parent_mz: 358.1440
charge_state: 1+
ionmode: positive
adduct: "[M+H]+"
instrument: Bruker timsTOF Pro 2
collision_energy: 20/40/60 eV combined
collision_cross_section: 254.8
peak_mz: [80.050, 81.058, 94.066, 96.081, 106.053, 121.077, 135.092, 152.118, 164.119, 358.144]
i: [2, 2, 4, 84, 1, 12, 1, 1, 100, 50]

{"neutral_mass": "357.1356", "precursor_ion": "C18H21ClN5O+", "fragments": "164.119 C9H14N3+, 121.077 C7H9N2+, 96.081 C6H10N+, 94.066 C6H8N+", "formula": "C18H20ClN5O", "rdbe": "11", "groups": "tertiary amine, benzene ring, piperidine, imidazole, aryl chloride", "smiles": "c1(CCN2CCC(c3ncc[nH]3)CC2)nc(-c2cccc(Cl)c2)no1"}
